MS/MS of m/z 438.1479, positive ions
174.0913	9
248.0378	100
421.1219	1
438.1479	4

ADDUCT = [M+H]+
CANDIDATE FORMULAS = C13H21F2N9O4S (+0.2 ppm), C23H23N3O4S (-0.7 ppm), C17H28ClN3O6S (+4.3 ppm), C22H28ClNO4S (-4.9 ppm); 109 CHNOPSFCl formulas within 5 ppm
FORMULA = C23H23N3O4S
FRAGMENTS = 248.0378 C12H10NO3S+; 174.0913 C11H12NO+
RDBE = 14
CLASS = Benzenoids / Benzene and substituted derivatives
SMILES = COc1ccc2[nH]cc(CCNC(=O)c3ccc(NC(=O)C4=CSCCO4)cc3)c2c1
NAME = N-(4-{[2-(5-METHOXY-1H-INDOL-3-YL)ETHYL]CARBAMOYL}PHENYL)-5,6-DIHYDRO-1,4-OXATHIINE-2-CARBOXAMIDE
INSTRUMENT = Orbitrap ID-X
COLLISION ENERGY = NCE 20
